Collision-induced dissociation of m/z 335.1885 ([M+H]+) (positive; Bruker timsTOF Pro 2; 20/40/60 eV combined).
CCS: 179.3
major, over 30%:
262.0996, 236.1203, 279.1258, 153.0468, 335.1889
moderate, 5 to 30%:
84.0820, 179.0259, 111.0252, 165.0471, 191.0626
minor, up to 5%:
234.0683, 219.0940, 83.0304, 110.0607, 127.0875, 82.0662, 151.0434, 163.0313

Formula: C17H23FN4O2
Smiles: CC(C)(C)NC(=O)N1CCC(Nc2nc3cc(F)ccc3o2)CC1
Name: N-tert-butyl-4-[(5-fluoro-1,3-benzoxazol-2-yl)amino]piperidine-1-carboxamide
